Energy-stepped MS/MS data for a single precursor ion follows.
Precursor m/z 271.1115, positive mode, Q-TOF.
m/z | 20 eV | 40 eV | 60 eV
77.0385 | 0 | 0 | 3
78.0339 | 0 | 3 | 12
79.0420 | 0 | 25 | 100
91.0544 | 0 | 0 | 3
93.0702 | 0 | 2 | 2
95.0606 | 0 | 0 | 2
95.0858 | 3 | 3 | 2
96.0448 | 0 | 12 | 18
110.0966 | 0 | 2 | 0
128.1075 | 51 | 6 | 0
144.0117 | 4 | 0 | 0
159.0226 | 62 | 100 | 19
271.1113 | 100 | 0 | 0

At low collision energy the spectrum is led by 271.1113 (C12H19N2O3S+); at high energy, 79.0420 (C5H5N+) takes over.
{"adduct": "[M+H]+", "formula": "C12H18N2O3S", "smiles": "C1(CO)CCC(NS(=O)(=O)c2cccnc2)CC1"}
